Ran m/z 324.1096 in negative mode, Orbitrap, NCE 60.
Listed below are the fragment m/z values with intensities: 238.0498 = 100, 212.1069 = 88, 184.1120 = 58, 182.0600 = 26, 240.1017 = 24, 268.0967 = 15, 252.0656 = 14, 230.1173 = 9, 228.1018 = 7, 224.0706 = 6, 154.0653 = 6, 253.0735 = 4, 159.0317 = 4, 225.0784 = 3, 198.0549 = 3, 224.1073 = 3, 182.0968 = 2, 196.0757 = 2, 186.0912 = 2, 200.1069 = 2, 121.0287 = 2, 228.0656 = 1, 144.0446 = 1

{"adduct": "[M-H]-", "formula": "C16H15N5O3", "smiles": "C1(C)n2c(=O)c(C(=O)c3nn[nH]n3)c(O)c3cccc(c32)C1(C)C", "name": "6-hydroxy-1,1,2-trimethyl-5-(1H-tetraazol-5-ylcarbonyl)-1,2-dihydro-4H-pyrrolo[3,2,1-ij]quinolin-4-one"}
